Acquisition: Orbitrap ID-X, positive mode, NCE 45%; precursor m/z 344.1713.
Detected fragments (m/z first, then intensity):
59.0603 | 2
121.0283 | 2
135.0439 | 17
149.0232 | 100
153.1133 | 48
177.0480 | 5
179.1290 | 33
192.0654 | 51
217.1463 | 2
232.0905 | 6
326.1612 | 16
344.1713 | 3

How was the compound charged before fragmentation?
[M+H]+
Formula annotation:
C17H21N5O3
Report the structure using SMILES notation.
CCNc1cc(NCCNC(=O)c2ccc3c(c2)OCO3)nc(C)n1
